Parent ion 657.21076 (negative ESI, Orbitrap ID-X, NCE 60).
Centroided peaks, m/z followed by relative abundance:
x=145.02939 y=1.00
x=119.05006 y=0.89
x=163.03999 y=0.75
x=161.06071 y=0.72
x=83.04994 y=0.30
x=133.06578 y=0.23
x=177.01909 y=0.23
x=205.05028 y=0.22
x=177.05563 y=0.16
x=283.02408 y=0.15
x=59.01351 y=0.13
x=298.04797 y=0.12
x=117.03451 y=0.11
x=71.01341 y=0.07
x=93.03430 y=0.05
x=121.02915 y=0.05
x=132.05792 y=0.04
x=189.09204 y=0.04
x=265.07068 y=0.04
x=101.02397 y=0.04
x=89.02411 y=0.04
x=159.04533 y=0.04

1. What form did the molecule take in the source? [M+Cl]-
2. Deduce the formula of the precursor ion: C34H38ClO11-
3. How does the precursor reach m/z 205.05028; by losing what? C23H29ClO7
4. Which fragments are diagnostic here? 163.03999 = coumarate, 59.01351 = acetate or sugar cross-ring ion
5. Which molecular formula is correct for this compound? C34H38O11
6. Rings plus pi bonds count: 16
7. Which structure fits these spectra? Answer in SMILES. O=C(CCc1ccc(O)cc1)CC(CCc1ccc(O)cc1)OC1OC(COC(=O)C=Cc2ccc(O)cc2)C(O)C(O)C1O
